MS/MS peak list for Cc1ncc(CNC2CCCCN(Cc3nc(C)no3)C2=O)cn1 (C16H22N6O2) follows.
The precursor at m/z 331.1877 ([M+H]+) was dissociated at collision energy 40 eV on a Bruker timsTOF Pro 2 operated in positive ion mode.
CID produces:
+++ over 30% at m/z 109.077 [C6H9N2+] / 107.061 [C6H7N2+] / 96.082 [C6H10N+] / 80.050 [C5H6N+].
++ 5 to 30% at m/z 190.134 [C11H16N3+] / 180.113 [C9H14N3O+] / 161.108 [C10H13N2+] / 98.097 [C6H12N+].
Ion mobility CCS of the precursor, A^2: 171.1
